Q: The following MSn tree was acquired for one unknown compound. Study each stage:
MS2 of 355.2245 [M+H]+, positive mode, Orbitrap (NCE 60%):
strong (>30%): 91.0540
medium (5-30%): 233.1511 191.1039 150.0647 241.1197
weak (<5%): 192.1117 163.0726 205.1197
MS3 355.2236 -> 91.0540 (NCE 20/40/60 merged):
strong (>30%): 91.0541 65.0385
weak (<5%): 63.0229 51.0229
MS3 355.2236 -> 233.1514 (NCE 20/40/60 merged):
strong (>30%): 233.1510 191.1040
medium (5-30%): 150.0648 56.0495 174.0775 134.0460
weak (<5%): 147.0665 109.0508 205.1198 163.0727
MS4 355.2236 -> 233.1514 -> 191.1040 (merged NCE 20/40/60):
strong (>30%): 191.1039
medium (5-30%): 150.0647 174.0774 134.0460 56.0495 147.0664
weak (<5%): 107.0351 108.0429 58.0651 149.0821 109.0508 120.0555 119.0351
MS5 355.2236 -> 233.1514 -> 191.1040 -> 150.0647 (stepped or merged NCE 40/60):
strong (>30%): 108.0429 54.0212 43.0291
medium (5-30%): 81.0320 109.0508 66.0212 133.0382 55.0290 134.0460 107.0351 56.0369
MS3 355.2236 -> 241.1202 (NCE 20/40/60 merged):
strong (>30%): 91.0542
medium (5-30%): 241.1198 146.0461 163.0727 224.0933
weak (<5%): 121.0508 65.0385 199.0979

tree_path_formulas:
C19H27N6O+ -(C12H20N6O)-> C7H7+
C19H27N6O+ -(C8H10O)-> C11H17N6+ -(C3H6)-> C8H11N6+ -(C3H5)-> C5H6N6+
C19H27N6O+ -(C7H14O)-> C12H13N6+
{"formula": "C19H26N6O", "class": "Purines and purine derivatives", "smiles": "CCC(CO)Nc1nc(NCc2ccccc2)c2ncn(C(C)C)c2n1", "name": "roscovitine"}
